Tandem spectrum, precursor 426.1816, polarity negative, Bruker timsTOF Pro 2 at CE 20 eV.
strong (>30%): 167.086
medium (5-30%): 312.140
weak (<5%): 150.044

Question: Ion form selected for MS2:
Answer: [M+HCOO]-
Question: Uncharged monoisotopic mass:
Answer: 381.1841
Question: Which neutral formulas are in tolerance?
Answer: C25H23N3O (-1.9 ppm), C11H28N9O2PS (+2.5 ppm), C16H30Cl2FN5 (-7.4 ppm), C13H28F4N3O3P (+7.8 ppm), C11H25FN9O3P (+8.4 ppm); 63 CHNOPSFCl formulas within 10 ppm
Question: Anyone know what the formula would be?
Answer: C25H23N3O
Question: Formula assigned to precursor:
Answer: C26H24N3O3-
Question: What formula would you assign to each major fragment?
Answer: 312.140 C22H18NO-; 167.086 C13H11-
Question: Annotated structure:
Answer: O=C(NCc1ccc(Cn2cccn2)cc1)C(c1ccccc1)c1ccccc1
